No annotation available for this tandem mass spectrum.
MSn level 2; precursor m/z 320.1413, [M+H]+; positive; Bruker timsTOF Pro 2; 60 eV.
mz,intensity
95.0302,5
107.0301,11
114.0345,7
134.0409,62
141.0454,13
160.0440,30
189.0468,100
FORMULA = C16H18FN3O3
SMILES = O=C(NC1(CO)CCOCC1)c1ccn(-c2cccc(F)c2)n1
